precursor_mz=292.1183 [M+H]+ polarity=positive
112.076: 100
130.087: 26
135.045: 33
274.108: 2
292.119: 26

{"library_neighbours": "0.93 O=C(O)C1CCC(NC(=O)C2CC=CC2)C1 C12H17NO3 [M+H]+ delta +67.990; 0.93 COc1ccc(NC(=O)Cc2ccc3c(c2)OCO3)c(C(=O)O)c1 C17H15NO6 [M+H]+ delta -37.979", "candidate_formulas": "C15H17NO5 (+1.2 ppm), C13H19F2NO2S (+1.9 ppm), C12H18FNO6 (-2.7 ppm), C10H18ClF4N3 (-5.2 ppm); 27 CHNOPSFCl formulas within 10 ppm", "formula": "C15H17NO5", "fragments": "135.045 C8H7O2+, 130.087 C6H12NO2+, 112.076 C6H10NO+", "smiles": "O=C(Cc1ccc2c(c1)OCO2)NC1CCC(C(=O)O)C1", "instrument": "Bruker timsTOF Pro 2", "collision_energy": "20 eV", "ccs": "166.9"}
